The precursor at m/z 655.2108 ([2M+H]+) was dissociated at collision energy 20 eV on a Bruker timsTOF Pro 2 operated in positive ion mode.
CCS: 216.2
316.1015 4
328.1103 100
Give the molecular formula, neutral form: C17H14FN3O3.
